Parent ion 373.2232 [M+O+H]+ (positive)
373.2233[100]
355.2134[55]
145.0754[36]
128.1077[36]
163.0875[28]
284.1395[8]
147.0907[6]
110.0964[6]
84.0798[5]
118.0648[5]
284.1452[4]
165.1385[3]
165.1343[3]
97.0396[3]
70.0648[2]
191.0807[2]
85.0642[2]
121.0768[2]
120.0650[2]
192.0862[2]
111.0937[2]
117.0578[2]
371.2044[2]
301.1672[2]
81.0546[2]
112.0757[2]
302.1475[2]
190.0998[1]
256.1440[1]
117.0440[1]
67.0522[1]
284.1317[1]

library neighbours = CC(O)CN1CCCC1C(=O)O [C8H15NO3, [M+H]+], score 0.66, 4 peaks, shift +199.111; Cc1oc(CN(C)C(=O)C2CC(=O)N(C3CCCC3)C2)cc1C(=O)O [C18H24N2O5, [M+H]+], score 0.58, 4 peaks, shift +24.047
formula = C20H28N4O2
neutral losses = H2O (water) to 355.2134
smiles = O=C(NCC1CC1)C1CCCN(C(=O)c2cc(N3CCCC3)ccn2)C1
instrument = Bruker timsTOF Pro 2
collision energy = 20/40/60 eV combined
ccs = 197.8
